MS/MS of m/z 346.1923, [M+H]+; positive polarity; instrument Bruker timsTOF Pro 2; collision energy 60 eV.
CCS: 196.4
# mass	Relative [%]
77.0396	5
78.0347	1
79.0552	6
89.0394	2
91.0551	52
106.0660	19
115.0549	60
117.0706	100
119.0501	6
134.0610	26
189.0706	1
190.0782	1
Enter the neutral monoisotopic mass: 345.1841. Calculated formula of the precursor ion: C22H24N3O+. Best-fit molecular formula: C22H23N3O. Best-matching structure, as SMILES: c1cc(Cn2nc(C)cc2C)cc(C(=O)NC2CCc3ccccc32)c1.
